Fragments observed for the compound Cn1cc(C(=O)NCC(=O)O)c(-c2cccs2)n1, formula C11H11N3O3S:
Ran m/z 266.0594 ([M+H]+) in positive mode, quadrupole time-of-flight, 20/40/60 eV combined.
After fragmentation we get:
121.012 | 0.02; 122.007 | 0.08; 150.002 | 0.07; 163.033 | 0.03; 191.028 | 1.00; 266.061 | 0.06
